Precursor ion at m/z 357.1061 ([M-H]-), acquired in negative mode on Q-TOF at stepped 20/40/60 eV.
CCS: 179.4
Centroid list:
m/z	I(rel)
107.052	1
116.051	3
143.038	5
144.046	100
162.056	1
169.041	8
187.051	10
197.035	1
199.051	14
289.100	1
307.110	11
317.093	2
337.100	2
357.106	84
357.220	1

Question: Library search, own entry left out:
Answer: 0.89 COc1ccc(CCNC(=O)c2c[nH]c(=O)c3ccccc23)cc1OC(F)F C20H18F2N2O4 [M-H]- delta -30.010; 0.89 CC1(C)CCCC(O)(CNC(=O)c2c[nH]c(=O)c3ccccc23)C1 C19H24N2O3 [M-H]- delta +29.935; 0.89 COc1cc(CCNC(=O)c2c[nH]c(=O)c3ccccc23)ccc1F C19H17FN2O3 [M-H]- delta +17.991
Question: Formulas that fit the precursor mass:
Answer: C19H16F2N2O3 (+1.3 ppm), C14H19FN4O4S (+6.3 ppm), C18H24Cl2O3 (+8.7 ppm); 102 CHNOPSFCl formulas within 10 ppm
Question: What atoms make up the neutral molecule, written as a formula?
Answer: C19H16F2N2O3
Question: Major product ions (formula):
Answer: 307.110 C18H15N2O3-; 199.051 C11H7N2O2-; 187.051 C10H7N2O2-; 169.041 C10H5N2O-; 144.046 C9H6NO-
Question: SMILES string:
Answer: O=C(NCCc1ccccc1OC(F)F)c1c[nH]c(=O)c2ccccc12
